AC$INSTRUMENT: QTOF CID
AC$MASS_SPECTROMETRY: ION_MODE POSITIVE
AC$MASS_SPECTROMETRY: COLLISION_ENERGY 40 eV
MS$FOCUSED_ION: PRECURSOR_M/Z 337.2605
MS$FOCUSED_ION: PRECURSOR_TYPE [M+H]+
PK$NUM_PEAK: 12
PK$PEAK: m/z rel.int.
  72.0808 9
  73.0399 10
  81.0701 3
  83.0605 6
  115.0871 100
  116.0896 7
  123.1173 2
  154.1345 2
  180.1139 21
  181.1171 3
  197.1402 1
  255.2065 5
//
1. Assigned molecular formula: C18H32N4O2
2. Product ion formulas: 255.2065 C14H27N2O2+; 180.1139 C9H14N3O+; 115.0871 C5H11N2O+; 83.0605 C4H7N2+; 81.0701 C6H9+; 73.0399 C2H5N2O+; 72.0808 C4H10N+
3. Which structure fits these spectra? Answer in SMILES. Cc1nccn1CC(C)CNC(=O)NC(C)(CO)C1CCCCC1
4. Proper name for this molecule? 1-(2-cyclohexyl-1-hydroxypropan-2-yl)-3-[2-methyl-3-(2-methyl-1H-imidazol-1-yl)propyl]urea
